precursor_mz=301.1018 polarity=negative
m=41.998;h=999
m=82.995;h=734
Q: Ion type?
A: [M-H]-
Q: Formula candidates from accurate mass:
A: C16H18N2O2S (+0.6 ppm), C13H19FN2O3S (-3.2 ppm), C13H16F6O (-4.8 ppm); 24 CHNOPSFCl formulas within 5 ppm
Q: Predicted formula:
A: C16H18N2O2S
Q: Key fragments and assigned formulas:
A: 82.995 C4H3S-, 41.998 CNO-
Q: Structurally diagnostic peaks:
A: 41.998 = cyanate
Q: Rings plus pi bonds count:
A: 9
Q: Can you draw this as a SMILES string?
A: CCc1ccc(C(=O)NCCNC(=O)c2cccs2)cc1
Q: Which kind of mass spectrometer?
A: Orbitrap ID-X
Q: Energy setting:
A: 60% (normalized)
